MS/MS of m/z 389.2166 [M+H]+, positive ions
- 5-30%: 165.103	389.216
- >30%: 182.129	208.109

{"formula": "C18H27F3N4O2", "fragments": "208.109 C10H14N3O2+, 182.129 C9H16N3O+, 165.103 C9H13N2O+", "groups": "urea; trifluoromethyl", "smiles": "CCc1n[nH]c(=O)c(CNC(=O)NC(C2CCCCC2)C(F)(F)F)c1CC", "instrument": "Bruker timsTOF Pro 2", "collision_energy": "20 eV", "ccs": "195.2"}
